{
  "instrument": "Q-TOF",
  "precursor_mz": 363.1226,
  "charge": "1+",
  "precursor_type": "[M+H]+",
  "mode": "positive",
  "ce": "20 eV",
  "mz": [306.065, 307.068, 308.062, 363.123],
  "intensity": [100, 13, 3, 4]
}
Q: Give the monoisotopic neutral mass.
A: 362.1146
Q: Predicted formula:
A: C17H19ClN4O3
Q: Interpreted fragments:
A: 306.065 C14H13ClN3O3+
Q: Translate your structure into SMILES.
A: COCCn1cc(C(=O)Nc2ccc(Cl)c(C(=O)NC3CC3)c2)cn1
